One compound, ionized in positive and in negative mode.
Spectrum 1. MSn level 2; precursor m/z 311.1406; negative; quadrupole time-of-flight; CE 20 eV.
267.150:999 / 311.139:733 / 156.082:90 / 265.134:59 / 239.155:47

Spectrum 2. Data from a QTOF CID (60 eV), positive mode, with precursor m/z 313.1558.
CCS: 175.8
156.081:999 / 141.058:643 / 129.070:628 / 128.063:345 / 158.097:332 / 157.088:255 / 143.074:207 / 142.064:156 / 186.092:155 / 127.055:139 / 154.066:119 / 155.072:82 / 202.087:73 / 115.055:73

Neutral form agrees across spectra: 312.1479 from 311.1406 as [M-H]-, 312.1485 from 313.1558 as [M+H]+.
1. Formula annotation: C18H20N2O3
2. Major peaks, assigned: from the [M-H]- precursor, 267.150 C17H19N2O-; 265.134 C17H17N2O-; 239.155 C16H19N2-; 156.082 C11H10N-
3. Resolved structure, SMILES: Cc1ccc2nc(C)c(C(=O)N3CCCCC3C(=O)O)cc2c1
